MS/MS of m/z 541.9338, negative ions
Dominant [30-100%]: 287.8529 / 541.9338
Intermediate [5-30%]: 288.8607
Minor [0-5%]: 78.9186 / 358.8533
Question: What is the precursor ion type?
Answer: [M-H]-
Question: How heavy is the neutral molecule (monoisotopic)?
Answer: 542.9429
Question: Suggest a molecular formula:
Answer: C22H15Br2N3O4
Question: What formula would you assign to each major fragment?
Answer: 288.8607 C7H3Br2N2O-; 78.9186 Br-
Question: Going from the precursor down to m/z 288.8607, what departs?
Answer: C15H11NO3
Question: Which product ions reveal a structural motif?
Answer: 78.9186 = bromide
Question: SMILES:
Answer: O=C(NCc1ccc(Oc2ccccc2)cc1)c1nc(-c2cc(Br)c(O)c(Br)c2)no1
Question: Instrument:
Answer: Orbitrap ID-X
Question: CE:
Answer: NCE 20
